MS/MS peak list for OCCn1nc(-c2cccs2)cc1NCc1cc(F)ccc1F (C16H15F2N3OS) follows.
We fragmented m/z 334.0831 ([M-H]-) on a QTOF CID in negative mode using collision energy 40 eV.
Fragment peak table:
tall (>30%)	93.015 [C6H2F-], 113.021 [C6H3F2-], 177.037
medium (5-30%)	73.009, 176.029 [C8H6N3S-], 190.045 [C9H8N3S-], 192.060 [C9H10N3S-]
short (<5%)	82.996 [C4H3S-], 163.033 [C8H7N2S-]
CCS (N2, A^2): 178.8
